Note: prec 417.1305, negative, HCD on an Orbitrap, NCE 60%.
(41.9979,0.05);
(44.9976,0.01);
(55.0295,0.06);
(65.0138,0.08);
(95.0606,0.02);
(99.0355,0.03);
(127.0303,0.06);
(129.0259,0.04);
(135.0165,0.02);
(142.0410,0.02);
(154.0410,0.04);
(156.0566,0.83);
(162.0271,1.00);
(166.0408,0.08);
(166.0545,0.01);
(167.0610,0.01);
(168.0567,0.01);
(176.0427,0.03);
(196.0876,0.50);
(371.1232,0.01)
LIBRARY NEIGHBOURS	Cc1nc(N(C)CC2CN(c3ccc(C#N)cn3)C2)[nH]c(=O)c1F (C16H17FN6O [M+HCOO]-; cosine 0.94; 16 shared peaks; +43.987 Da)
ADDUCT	[M+HCOO]-
FORMULA	C15H16F4N6O
FRAGMENTS	156.0566 C9H6N3-, 127.0303 C8H3N2-, 41.9979 CNO-
SMILES	Cc1nc(N(C)CC2CN(c3cc(C(F)(F)F)ncn3)C2)[nH]c(=O)c1F
